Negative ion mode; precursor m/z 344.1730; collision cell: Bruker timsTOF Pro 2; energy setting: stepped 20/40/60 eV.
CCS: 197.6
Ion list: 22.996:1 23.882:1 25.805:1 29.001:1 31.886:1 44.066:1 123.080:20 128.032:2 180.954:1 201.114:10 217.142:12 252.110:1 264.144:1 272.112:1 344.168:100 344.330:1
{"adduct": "[M-H]-", "candidate_formulas": "C17H23N5O3 (+0.5 ppm), C10H29ClN7O2P (-1.8 ppm), C17H31NO2S2 (+1.9 ppm), C14H24FN5O4 (-2.8 ppm), C15H30F3NS2 (+9.0 ppm); 37 CHNOPSFCl formulas within 10 ppm", "formula": "C17H23N5O3", "precursor_ion": "C17H22N5O3-", "fragments": "201.114 C11H13N4-; 123.080 C8H11O-", "groups": "amide, methoxy, pyrrolidine", "smiles": "c1(C(=O)N2CC(c3nc(C(C)C)n[nH]3)C(C3CC3)C2)cc(OC)no1"}
